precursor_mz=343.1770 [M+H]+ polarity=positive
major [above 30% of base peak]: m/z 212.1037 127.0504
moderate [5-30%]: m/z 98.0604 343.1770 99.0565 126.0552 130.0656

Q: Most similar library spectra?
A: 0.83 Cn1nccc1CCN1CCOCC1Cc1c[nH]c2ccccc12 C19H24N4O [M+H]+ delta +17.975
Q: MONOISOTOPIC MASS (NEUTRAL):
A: 342.1692
Q: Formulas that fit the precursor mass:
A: C12H28Cl2N6O (-1.3 ppm), C18H22N4O3 (+1.6 ppm), C16H21F3N4O (+8.7 ppm), C15H32Cl2N2S (+9.9 ppm); 49 CHNOPSFCl formulas within 10 ppm
Q: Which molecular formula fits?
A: C18H22N4O3
Q: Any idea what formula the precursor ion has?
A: C18H23N4O3+
Q: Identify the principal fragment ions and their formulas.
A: 212.1037 C9H14N3O3+; 127.0504 C5H7N2O2+; 126.0552 C6H8NO2+; 99.0565 C4H7N2O+; 98.0604 C5H8NO+
Q: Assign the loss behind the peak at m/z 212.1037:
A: C9H9N
Q: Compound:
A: 1-(2-{3-[(1H-indol-3-yl)methyl]morpholin-4-yl}acetyl)imidazolidin-2-one
Q: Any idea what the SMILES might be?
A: O=C(CN1CCOCC1Cc1c[nH]c2ccccc12)N1CCNC1=O
Q: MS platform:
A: Bruker timsTOF Pro 2
Q: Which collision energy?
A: 20/40/60 eV combined
Q: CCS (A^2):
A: 172.2
